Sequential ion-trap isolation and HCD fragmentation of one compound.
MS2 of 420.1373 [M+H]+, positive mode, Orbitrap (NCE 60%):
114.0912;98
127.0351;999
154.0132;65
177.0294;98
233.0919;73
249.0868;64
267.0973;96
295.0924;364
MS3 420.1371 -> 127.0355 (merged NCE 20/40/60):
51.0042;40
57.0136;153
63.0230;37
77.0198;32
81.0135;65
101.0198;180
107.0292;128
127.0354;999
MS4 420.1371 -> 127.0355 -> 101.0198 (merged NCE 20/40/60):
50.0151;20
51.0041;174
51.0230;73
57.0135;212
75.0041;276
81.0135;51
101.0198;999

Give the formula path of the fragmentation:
C20H20F2N3O5+ -(C13H15N3O5)-> C7H5F2+ -(C2H2)-> C5H3F2+
{"formula": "C20H19F2N3O5", "smiles": "CC1CCOC2Cn3cc(C(=O)NCc4ccc(F)cc4F)c(=O)c(O)c3C(=O)N12", "name": "Dolutegravir"}
